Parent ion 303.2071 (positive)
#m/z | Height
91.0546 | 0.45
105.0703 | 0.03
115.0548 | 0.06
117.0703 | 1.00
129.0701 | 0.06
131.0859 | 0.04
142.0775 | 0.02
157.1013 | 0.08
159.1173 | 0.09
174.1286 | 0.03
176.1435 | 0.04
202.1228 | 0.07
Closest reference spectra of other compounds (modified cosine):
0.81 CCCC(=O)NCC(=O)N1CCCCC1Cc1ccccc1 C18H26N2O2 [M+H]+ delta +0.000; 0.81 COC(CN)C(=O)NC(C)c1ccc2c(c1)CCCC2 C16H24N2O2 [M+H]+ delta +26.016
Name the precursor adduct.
[M+H]+
Uncharged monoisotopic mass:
302.1994
Which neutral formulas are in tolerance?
C18H26N2O2 (+1.3 ppm), C13H27ClN6 (+4.1 ppm), C17H31ClO2 (-4.7 ppm), C15H30N2O2S (-9.8 ppm); 11 CHNOPSFCl formulas within 10 ppm
Formula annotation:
C18H26N2O2
Which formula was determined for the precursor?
C18H27N2O2+
Exercise: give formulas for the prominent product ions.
202.1228 C13H16NO+, 159.1173 C12H15+, 157.1013 C12H13+, 117.0703 C9H9+, 91.0546 C7H7+
Any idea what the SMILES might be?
CC1CN(C(=O)NCC2CCCO2)CCC1c1ccccc1
Instrument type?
Bruker timsTOF Pro 2
CE:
40 eV
CCS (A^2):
177.0
